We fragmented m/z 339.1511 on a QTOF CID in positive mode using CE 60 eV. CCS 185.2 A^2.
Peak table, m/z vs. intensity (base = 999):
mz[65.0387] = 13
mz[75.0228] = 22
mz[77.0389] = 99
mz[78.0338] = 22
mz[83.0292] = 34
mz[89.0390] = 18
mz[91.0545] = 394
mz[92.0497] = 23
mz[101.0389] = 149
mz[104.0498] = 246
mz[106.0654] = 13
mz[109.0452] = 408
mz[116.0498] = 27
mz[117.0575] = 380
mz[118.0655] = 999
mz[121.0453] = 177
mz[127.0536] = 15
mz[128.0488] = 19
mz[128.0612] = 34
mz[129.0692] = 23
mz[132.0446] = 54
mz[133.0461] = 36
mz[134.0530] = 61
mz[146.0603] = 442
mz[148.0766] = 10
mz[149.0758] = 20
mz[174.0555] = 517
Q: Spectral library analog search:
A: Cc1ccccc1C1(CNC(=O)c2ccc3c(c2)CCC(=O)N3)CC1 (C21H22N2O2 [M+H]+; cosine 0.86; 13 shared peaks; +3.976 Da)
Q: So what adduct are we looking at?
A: [M+H]+
Q: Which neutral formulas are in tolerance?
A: C20H19FN2O2 (+2.3 ppm), C17H23ClF4 (+4.1 ppm), C17H23FN2O2S (-7.7 ppm), C13H24F2N4S2 (+8.2 ppm), C14H24ClFN2O4 (+8.8 ppm); 53 CHNOPSFCl formulas within 10 ppm
Q: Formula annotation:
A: C20H19FN2O2
Q: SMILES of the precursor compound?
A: O=C1CCc2cc(C(=O)NCC3(c4ccc(F)cc4)CC3)ccc2N1
